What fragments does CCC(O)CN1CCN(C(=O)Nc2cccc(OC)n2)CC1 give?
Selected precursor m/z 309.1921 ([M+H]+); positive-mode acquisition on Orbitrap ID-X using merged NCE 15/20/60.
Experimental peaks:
56.0496	6 C3H6N+,
70.0652	6 C4H8N+,
93.0210	5 C5H3NO+,
98.0966	2 C6H12N+,
99.0918	3 C5H11N2+,
108.0445	5 C6H6NO+,
112.1123	3 C7H14N+,
126.0551	47,
137.0348	5 C6H5N2O2+,
141.1388	5 C8H17N2+,
151.0501	75 C7H7N2O2+,
159.1490	100 C8H19N2O+
